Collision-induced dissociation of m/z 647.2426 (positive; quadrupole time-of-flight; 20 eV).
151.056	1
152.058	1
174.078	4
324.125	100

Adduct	[2M+H]+
Formula	C16H18FNO5
Fragments	174.078 C7H12NO4+
Smiles	O=C(NC1CCOc2c(F)cccc21)C1=CC(O)C(O)C(O)C1
Name	(3R,4S,5R)-N-(8-fluoro-3,4-dihydro-2H-1-benzopyran-4-yl)-3,4,5-trihydroxycyclohex-1-ene-1-carboxamide
